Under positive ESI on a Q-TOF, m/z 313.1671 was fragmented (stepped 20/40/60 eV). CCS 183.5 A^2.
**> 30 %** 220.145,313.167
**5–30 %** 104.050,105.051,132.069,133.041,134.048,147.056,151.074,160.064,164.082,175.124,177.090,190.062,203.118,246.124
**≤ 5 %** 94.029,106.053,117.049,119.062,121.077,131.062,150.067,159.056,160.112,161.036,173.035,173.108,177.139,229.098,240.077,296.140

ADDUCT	[M+H]+
FORMULA	C17H20N4O2
SMILES	NC(=O)c1ccc(NC(=O)c2ccc[nH]2)cc1N1CCCCC1
